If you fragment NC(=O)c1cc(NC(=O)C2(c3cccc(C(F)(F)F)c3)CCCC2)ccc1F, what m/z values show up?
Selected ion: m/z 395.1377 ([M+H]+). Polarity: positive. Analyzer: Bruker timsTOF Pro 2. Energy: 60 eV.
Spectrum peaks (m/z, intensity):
strong (>30%): 116.0498 159.0424
medium (5-30%): 110.0405 [C6H5FN+] 153.0706 170.0971 193.0826 [C12H11F2+]
weak (<5%): 83.0290 109.0453 [C7H6F+] 138.0347 [C7H5FNO+] 165.0516 168.0805 [C12H10N+] 213.0890 [C12H12F3+] 335.1195 [C20H16FN2O2+]
CCS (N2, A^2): 195.5
